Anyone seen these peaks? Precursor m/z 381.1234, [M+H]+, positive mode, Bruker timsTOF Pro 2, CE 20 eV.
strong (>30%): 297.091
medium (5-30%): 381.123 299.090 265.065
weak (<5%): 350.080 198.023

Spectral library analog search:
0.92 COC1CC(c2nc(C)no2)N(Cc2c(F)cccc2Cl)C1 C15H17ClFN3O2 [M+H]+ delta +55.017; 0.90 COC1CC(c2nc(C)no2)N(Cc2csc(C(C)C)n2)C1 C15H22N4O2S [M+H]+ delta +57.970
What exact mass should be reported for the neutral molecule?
380.1154
Candidate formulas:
C16H20N4O5S (+1.8 ppm), C17H21FN4OS2 (+5.4 ppm), C22H15F3N2O (+6.5 ppm); 148 CHNOPSFCl formulas within 10 ppm
Proposed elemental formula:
C16H20N4O5S
Which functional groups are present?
amide, methoxy, sulfonamide, benzene ring, pyrrolidine
Tentative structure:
CNC(=O)c1ccc(S(=O)(=O)N2CC(OC)CC2c2nc(C)no2)cc1
